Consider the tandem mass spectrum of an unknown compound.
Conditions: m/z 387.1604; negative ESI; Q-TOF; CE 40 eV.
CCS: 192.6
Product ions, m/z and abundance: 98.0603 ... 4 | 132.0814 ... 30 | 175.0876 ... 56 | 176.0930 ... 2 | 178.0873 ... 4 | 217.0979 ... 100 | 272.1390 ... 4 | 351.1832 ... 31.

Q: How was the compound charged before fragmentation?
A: [M+Cl]-
Q: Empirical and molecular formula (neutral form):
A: C20H24N4O2
Q: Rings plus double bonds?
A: 11
Q: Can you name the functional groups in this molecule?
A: amide, lactam, pyridine
Q: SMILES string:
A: C(=O)(NCc1ccc(C)nc1)C1CCC(=O)N(CC)C1c1ccncc1
Q: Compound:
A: (2S,3S)-1-ethyl-N-[(6-methylpyridin-3-yl)methyl]-6-oxo-2-(pyridin-4-yl)piperidine-3-carboxamide
